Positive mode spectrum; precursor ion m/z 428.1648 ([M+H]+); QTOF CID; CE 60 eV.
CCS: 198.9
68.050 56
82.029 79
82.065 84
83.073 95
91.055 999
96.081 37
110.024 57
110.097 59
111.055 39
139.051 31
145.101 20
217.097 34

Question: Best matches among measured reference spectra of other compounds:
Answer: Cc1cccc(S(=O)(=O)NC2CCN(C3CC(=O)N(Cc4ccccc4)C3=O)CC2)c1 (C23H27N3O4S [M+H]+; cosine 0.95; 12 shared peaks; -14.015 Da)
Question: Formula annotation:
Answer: C22H25N3O4S
Question: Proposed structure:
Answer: O=C1CC(N2CCC(NS(=O)(=O)c3ccccc3)CC2)C(=O)N1Cc1ccccc1
Question: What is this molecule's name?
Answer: N-[1-(1-benzyl-2,5-dioxopyrrolidin-3-yl)piperidin-4-yl]benzenesulfonamide
